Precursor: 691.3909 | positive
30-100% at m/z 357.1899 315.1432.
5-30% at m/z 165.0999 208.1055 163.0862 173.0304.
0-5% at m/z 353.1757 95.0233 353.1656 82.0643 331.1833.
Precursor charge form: [2M+Na]+
MolecularFormula: C17H26N4O3
Which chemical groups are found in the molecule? amide, urea, pyridine
Predicted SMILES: CC(=O)N1CCCN(C(=O)NCc2cccnc2OC(C)C)CC1
Which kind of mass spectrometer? Bruker timsTOF Pro 2
CE: 60 eV
CCS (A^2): 255.4
